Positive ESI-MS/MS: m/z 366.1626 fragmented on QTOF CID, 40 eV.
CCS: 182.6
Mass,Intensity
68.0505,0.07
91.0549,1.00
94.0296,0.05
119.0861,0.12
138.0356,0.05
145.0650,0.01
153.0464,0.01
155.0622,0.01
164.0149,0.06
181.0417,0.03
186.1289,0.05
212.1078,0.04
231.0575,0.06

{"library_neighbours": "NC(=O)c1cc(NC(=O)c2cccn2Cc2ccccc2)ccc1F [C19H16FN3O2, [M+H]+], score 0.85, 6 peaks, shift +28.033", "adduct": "[M+H]+", "neutral_mass": "365.1540", "candidate_formulas": "C13H24F5N3OS (-1.9 ppm), C21H20FN3O2 (+3.7 ppm), C14H28N3O4PS (+4.1 ppm), C11H24N7O5P (-6.4 ppm); 68 CHNOPSFCl formulas within 10 ppm", "formula": "C21H20FN3O2", "name": "N-(3-carbamoyl-4-fluorophenyl)-1-(1-phenylpropan-2-yl)-1H-pyrrole-2-carboxamide", "smiles": "CC(Cc1ccccc1)n1cccc1C(=O)Nc1ccc(F)c(C(N)=O)c1"}
